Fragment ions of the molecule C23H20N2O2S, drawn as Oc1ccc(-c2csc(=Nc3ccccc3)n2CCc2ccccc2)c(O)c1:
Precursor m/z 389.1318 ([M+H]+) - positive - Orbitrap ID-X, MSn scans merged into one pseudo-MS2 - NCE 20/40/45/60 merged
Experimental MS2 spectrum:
51.0229:20 77.0385:27[C6H5+] 79.0541:20[C6H7+] 95.0490:13[C6H7O+] 103.0541:23[C8H7+] 105.0697:100[C8H9+] 122.0599:4 150.0548:4 389.1318:11[C23H21N2O2S+]
